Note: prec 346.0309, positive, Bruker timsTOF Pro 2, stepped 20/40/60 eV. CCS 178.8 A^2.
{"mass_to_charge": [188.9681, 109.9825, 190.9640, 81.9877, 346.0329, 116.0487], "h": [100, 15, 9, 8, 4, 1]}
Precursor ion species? [M+H]+
What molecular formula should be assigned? C15H11N3O3S2
Precursor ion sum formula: C15H12N3O3S2+
Functional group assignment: sulfone, benzene ring, indole, thiophene
Molecular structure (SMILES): CS(=O)(=O)c1cc(-c2nc(-c3cccc4[nH]ccc34)no2)cs1
